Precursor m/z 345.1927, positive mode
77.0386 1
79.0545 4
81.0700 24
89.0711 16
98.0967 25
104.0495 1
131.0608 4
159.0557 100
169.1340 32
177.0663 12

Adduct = [M+H]+
Formula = C18H24N4O3
Precursor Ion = C18H25N4O3+
Groups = ester, urea, pyridine, imidazole
Smiles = C(C)NC(=O)NC1CCC(OC(=O)c2cn3ccc(C)cc3n2)CC1
Instrument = Bruker timsTOF Pro 2
Collision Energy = 40 eV
Ccs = 181.8
